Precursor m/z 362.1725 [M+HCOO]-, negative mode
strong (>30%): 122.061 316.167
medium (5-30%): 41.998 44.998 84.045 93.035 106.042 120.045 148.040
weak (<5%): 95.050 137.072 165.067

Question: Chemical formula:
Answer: C17H23N3O3
Question: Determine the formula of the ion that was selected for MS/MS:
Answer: C18H24N3O5-
Question: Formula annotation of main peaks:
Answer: 316.167 C17H22N3O3-, 122.061 C7H8NO-, 106.042 C7H6O-
Question: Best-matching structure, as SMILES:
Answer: O=C(NCc1cccc(O)c1)NC1CCN(C(=O)C2CC2)CC1
Question: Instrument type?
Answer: Orbitrap ID-X, MSn scans merged into one pseudo-MS2
Question: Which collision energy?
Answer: stepped or merged NCE 15/20/40/60
